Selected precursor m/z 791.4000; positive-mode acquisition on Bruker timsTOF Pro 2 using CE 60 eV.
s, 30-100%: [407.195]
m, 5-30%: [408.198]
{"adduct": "[2M+Na]+", "neutral_mass": "384.2049", "formula": "C22H28N2O4"}
